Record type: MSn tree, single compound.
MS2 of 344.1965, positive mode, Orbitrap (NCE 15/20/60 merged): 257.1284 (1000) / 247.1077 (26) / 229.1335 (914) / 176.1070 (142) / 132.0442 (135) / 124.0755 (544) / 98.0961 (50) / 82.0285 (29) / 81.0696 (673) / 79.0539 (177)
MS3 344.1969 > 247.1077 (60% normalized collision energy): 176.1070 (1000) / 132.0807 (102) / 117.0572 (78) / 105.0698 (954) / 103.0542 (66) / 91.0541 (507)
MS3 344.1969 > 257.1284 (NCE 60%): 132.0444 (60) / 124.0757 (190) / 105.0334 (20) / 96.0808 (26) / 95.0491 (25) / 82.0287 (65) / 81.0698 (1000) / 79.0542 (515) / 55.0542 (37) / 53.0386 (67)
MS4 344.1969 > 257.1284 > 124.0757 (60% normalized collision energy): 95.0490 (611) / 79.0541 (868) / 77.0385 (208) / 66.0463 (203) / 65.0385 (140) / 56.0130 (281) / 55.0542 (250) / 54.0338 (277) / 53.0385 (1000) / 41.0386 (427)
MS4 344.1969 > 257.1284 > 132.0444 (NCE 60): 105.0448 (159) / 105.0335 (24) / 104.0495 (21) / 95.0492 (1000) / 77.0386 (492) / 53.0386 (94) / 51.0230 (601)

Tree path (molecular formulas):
C19H26N3O3+ -(C6H11N)-> C13H15N2O3+
C19H26N3O3+ -(C4H9NO)-> C15H17N2O2+ -(C8H7NO)-> C7H10NO+
C19H26N3O3+ -(C4H9NO)-> C15H17N2O2+ -(C7H11NO)-> C8H6NO+
Precursor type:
[M+H]+
Proposed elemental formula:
C19H25N3O3
Elucidated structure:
O=C(C(NC(=O)N1CCCC2CC21)c1ccccc1)N1CCOCC1
